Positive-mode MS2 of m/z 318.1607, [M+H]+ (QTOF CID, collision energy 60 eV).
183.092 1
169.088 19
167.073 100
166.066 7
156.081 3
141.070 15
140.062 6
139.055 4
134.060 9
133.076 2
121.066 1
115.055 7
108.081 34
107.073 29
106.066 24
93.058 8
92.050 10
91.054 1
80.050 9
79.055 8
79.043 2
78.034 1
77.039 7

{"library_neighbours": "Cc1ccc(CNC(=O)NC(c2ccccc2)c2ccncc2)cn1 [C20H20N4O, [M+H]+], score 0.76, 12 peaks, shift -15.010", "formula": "C20H19N3O", "groups": "amide, benzene ring, pyridine", "smiles": "Cc1cnccc1CC(=O)NC(c1ccccc1)c1ccncc1"}
